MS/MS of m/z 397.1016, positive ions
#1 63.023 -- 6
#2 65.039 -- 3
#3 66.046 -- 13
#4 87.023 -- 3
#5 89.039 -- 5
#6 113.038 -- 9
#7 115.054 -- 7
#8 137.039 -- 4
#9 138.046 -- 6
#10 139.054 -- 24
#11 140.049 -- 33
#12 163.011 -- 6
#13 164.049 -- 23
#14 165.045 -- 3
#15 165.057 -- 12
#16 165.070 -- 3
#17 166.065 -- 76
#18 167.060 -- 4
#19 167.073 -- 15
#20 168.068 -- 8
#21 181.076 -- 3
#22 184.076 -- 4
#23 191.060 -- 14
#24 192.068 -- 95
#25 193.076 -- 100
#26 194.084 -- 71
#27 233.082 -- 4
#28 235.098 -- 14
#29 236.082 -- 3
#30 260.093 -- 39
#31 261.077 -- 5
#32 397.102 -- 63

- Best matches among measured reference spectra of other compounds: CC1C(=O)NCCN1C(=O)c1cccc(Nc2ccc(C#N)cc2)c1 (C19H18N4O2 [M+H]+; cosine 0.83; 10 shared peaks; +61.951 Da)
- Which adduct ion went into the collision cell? [M+H]+
- Formula: C19H11F3N6O
- What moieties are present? benzene ring; pyrazole; pyrimidine; trifluoromethyl
- Structure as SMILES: FC(F)(F)c1cc(Oc2ccc(-n3ncc4ccccc43)cc2)n2ncnc2n1
- MS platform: Orbitrap ID-X, MSn scans merged into one pseudo-MS2
- Energy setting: stepped or merged NCE 20/40/45/60
